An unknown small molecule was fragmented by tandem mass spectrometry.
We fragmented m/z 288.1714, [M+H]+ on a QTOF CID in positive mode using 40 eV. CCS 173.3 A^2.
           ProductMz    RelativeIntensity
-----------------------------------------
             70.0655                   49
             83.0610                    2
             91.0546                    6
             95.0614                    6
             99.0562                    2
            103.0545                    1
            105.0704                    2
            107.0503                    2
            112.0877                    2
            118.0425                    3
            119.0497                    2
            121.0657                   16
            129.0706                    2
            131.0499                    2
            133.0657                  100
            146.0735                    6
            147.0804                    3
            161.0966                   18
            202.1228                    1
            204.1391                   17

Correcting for [M+H]+, the parent compound comes out at 288.1714 - 1.0073 = 287.1641 Da.
Q: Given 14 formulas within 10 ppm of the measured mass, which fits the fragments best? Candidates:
C9H21N9S +0.2 ppm, 98%
C16H21N3O2 +2.6 ppm, 100%
C11H22ClN7 +5.6 ppm, 98%
C9H18FN9O +8.0 ppm, 99%
Consensus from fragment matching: C16H21N3O2 (+2.6 ppm error, RDBE 8).
Going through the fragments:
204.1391 C13H18NO+, loss of C3H4N2O
161.0966 C11H13O+, loss of C5H9N3O
147.0804 C10H11O+, loss of C6H11N3O
133.0657 C9H9O+, loss of C7H13N3O
121.0657 C8H9O+, loss of C8H13N3O
91.0546 C7H7+, loss of C9H15N3O2; benzyl/tropylium
70.0655 C4H8N+, loss of C12H14N2O2
Fragment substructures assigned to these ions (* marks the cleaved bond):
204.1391 *CN1CCC(c2ccc(OC)cc2)CC1
121.0657 *C(*)c1ccc(OC)cc1
Best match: COc1ccc(C2CCN(Cc3noc(C)n3)CC2)cc1 [C16H21N3O2]
